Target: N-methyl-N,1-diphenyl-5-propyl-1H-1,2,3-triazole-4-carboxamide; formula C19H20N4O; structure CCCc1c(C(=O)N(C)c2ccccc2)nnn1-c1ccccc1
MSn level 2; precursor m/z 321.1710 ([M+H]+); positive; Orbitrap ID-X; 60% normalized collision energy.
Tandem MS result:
{"ions": {"69.0332": 4, "77.0383": 6, "95.0489": 13, "104.0492": 42, "105.0445": 5, "106.0649": 8, "108.0805": 3, "117.0571": 11, "129.0571": 11, "130.0649": 12, "134.0599": 3, "143.0728": 11, "144.0807": 3, "146.0962": 100, "157.0520": 3, "158.0602": 3, "158.0965": 3, "186.0914": 3}}
